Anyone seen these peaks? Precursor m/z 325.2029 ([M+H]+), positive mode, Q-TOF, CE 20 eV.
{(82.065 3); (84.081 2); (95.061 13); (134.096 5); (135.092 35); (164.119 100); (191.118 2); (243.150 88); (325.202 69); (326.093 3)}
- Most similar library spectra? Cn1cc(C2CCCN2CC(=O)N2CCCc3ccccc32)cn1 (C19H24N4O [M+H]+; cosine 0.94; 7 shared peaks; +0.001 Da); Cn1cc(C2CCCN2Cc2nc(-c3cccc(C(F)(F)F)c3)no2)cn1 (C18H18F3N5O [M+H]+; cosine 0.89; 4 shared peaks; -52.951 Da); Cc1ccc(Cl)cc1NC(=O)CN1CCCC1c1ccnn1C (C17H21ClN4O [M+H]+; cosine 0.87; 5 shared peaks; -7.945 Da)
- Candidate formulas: C19H24N4O (+1.9 ppm), C11H28N6O3S (+3.9 ppm), C13H26F2N4O3 (-5.2 ppm), C14H24F4N4 (+5.9 ppm), C16H30F2O2S (+6.7 ppm); 24 CHNOPSFCl formulas within 10 ppm
- So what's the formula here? C19H24N4O
- SMILES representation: CC1Cc2ccccc2N1C(=O)CN1CCCC1c1cnn(C)c1
- Exam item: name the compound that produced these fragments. 2-[2-(1-methyl-1H-pyrazol-4-yl)pyrrolidin-1-yl]-1-(2-methyl-2,3-dihydro-1H-indol-1-yl)ethan-1-one
